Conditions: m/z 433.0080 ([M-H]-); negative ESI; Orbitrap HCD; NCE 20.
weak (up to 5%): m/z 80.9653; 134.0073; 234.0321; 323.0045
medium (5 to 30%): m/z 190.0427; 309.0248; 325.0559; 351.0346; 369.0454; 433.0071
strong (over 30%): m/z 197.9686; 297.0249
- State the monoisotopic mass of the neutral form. 434.0162
- Provide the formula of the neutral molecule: C19H15ClN2O4S2
- What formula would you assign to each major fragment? 234.0321 C12H9ClNO2-; 197.9686 C7H4NO2S2-; 190.0427 C11H9ClN-
- Output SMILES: O=C(O)CCCc1cc2cc(Cl)ccc2n1S(=O)(=O)c1ccc2ncsc2c1
- Record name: Lanifibranor
